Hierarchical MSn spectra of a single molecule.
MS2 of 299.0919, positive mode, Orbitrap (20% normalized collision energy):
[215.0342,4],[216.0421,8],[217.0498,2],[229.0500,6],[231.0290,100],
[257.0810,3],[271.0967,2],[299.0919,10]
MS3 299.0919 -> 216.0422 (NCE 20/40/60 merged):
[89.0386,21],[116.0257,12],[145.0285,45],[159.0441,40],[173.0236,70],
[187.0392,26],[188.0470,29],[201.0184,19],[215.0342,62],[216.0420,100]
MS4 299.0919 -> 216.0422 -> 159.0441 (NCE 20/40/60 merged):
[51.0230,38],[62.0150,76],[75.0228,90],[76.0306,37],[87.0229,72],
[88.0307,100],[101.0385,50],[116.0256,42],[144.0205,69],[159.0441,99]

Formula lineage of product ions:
C17H15O5+ -(C5H7O)-> C12H8O4+ -(C2HO2)-> C10H7O2+
ADDUCT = [M+H-H2O]+
FORMULA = C17H16O6
SMILES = C=C(C)C(O)COc1c2ccoc2c(OC)c2oc(=O)ccc12
NAME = Apaensin
REPORTED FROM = Angelica dahurica
